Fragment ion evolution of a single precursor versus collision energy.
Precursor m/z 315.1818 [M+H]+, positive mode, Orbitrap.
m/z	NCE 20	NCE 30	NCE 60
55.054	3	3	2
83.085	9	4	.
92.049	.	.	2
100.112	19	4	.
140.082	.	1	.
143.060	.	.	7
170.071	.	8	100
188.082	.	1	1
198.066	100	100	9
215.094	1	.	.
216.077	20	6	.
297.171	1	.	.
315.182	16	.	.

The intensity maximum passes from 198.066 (C11H8N3O+) at low energy to 170.071 (C10H8N3+) at high energy.
Fragments: 198.066 C11H8N3O+; 170.071 C10H8N3+; 100.112 C6H14N+
Formula: C17H22N4O2
Smiles: CCC(C)C(CO)NC(=O)c1cccc(Nc2ncccn2)c1
